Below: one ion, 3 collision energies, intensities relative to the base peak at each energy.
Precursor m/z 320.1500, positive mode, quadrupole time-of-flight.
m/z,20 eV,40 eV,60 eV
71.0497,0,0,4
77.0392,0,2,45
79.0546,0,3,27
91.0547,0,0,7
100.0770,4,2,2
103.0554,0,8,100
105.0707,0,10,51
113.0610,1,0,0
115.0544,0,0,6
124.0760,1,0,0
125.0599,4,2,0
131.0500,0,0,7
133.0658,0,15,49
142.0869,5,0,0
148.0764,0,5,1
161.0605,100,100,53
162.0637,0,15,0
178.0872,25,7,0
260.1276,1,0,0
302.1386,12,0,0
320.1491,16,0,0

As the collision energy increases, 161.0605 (C10H9O2+) gives way to 103.0554 (C8H7+) as the dominant ion.
Adduct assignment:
[M+H]+
Annotate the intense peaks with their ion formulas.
302.1386 C17H20NO4+; 178.0872 C10H12NO2+; 161.0605 C10H9O2+; 133.0658 C9H9O+; 105.0707 C8H9+; 103.0554 C8H7+; 79.0546 C6H7+; 77.0392 C6H5+
Identify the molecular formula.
C17H21NO5
Which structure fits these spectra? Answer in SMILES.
O=C(O)CC1(NC(=O)c2ccc3c(c2)CCOC3)CCOCC1
